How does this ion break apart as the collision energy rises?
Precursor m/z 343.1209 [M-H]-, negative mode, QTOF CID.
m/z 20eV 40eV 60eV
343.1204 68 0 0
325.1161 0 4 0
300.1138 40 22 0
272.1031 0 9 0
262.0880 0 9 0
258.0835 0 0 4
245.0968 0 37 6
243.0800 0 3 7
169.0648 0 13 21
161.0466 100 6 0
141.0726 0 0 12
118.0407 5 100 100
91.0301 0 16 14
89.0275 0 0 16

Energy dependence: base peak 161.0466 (C7H5N4O-) at low CE -> 118.0407 (C6H4N3-) at high CE.
Q: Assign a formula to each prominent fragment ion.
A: 169.0648 C12H9O-; 161.0466 C7H5N4O-; 141.0726 C11H9-; 118.0407 C6H4N3-
Q: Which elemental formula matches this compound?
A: C20H16N4O2
Q: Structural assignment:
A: O=C(NCc1ccc(-c2ccc(O)cc2)cc1)c1ccc2nncn2c1
